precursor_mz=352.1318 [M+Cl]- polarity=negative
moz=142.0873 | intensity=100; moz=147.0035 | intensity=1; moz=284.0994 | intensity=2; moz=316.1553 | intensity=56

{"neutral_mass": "317.1627", "candidate_formulas": "C18H23NO4 (-1.0 ppm), C10H25ClFN5O3 (-1.9 ppm), C11H20FN7O3 (+3.9 ppm), C15H24FNO5 (-4.6 ppm); 16 CHNOPSFCl formulas within 5 ppm", "formula": "C18H23NO4", "fragments": "316.1553 C18H22NO4-, 142.0873 C7H12NO2-", "groups": "carboxylic acid, amide, benzene ring, piperidine", "smiles": "CC1CC(C(=O)O)CN(C(=O)Cc2ccc3c(c2)CCCO3)C1", "instrument": "Orbitrap ID-X, MSn scans merged into one pseudo-MS2", "collision_energy": "NCE 15/20/40/60 merged"}
